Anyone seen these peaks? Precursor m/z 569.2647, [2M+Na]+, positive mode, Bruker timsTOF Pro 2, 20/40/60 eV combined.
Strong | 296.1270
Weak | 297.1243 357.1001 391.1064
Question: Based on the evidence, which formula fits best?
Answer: C16H19NO3
Question: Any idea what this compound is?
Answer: N-[1-(2-methoxyphenyl)-2-methylpropan-2-yl]furan-3-carboxamide
Question: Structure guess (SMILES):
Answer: COc1ccccc1CC(C)(C)NC(=O)c1ccoc1
